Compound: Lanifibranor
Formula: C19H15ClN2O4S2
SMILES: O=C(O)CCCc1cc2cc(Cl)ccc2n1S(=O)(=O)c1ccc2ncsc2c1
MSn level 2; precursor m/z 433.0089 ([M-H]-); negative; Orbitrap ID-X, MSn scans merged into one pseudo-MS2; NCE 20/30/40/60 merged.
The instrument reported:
134.0069|1.00[C7H4NS-] 197.9685|0.69[C7H4NO2S2-] 190.0426|0.57[C11H9ClN-] 57.9755|0.46
297.0247|0.33 296.0169|0.11 369.0456|0.07 106.9960|0.06
